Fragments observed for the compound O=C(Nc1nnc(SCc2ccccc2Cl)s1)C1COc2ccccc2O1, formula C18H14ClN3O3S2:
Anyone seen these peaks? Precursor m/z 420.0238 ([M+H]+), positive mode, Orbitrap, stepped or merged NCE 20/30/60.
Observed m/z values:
strong (>30%): 125.0148 [C7H6Cl+] 420.0239 [C18H15ClN3O3S2+]
medium (5-30%): 71.0851 135.0438 [C8H7O2+] 149.0228 [C8H5O3+] 179.9841 248.0107 257.9917 [C9H9ClN3S2+]
weak (<5%): 172.9706
